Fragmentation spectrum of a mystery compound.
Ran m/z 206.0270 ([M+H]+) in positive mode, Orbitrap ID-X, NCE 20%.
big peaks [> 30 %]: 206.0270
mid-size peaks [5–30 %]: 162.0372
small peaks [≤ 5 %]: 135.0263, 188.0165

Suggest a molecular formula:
C10H7NO2S
functional_groups:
carboxylic acid; benzene ring; thiazole
Structure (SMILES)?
O=C(O)c1cccc(-c2cscn2)c1
Putative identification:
3-(1,3-thiazol-4-yl)benzoic acid
